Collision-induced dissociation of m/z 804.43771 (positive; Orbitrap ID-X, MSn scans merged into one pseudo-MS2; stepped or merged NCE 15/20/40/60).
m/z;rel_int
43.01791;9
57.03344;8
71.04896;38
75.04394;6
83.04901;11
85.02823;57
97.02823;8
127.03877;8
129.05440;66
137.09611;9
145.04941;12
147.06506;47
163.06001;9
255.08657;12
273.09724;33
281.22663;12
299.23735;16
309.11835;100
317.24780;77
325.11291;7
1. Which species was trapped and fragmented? [M+NH4]+
2. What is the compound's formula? C39H62O16
3. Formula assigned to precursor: C39H66NO16+
4. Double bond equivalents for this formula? 9
5. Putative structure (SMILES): CC(=O)C1=CCC2C3CCC4CC(OC5OC(CO)C(OC6OC(C)C(O)C(O)C6O)C(O)C5OC5OC(CO)C(O)C(O)C5O)CCC4(C)C3CCC12C
